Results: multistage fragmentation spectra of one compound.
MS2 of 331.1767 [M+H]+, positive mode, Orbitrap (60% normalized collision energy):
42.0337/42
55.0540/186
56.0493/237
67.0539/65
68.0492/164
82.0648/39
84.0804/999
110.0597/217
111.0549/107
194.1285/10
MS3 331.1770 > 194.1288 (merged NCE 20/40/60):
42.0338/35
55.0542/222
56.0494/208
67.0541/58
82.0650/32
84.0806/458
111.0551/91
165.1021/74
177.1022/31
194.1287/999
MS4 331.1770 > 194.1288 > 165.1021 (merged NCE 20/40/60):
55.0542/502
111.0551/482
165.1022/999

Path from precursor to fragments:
C17H23N4O3+ -(C7H7NO2)-> C10H16N3O+ -(CH3N)-> C9H13N2O+
State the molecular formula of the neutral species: C17H22N4O3. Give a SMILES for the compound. Cc1ccc(OCC2CCN(C(=O)Cc3c(C)noc3C)C2)nn1.
